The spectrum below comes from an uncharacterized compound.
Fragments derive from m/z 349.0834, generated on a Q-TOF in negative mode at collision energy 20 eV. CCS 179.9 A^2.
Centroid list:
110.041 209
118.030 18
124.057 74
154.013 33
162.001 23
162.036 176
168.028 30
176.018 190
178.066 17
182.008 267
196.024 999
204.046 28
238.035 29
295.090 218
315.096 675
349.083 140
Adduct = [M-H]-
Formula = C17H16F2N2O2S
Smiles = Cc1ccc(NC(=O)CSCC(=O)Nc2ccccc2F)cc1F
